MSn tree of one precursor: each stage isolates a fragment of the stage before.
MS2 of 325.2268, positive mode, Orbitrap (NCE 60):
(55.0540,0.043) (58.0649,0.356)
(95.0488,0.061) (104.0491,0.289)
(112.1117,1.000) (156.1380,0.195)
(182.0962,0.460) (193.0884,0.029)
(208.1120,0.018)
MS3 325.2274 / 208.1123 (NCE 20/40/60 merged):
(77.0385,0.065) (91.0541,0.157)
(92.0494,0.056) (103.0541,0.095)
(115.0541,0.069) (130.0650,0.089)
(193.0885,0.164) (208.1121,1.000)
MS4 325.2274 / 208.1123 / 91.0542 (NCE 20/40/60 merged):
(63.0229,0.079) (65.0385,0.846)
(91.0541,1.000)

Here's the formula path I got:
C21H29N2O+, minus C6H15NO gives C15H14N+, minus C8H7N gives C7H7+
adduct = [M+H]+
formula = C21H28N2O
smiles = OC(CN1CCCCCC1)CN(c1ccccc1)c1ccccc1
